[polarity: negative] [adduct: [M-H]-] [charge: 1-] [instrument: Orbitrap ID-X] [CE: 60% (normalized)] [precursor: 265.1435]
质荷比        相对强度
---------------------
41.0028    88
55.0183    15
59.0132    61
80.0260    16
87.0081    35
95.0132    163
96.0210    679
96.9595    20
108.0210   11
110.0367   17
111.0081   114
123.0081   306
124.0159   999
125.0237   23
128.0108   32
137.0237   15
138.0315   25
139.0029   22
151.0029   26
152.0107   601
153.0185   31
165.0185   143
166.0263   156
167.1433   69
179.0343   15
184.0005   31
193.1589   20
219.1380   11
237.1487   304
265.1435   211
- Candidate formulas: C9H23N4O3P (0.0 ppm), C16H23FS (+1.2 ppm), C8H19FN6O3 (+1.9 ppm), C13H24F2OS (-3.1 ppm), C15H22O4 (-3.9 ppm); 6 CHNOPSFCl formulas within 5 ppm
- Elemental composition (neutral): C15H22O4
- Key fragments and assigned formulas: 237.1487 C14H21O3-, 166.0263 C8H6O4-, 165.0185 C8H5O4-, 152.0107 C7H4O4-, 124.0159 C6H4O3-, 123.0081 C6H3O3-, 96.0210 C5H4O2-, 95.0132 C5H3O2-
- Best-matching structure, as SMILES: CCCCCCCCCC1=C(O)C(=O)C=C(O)C1=O
- Can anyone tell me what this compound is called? Homoembelin
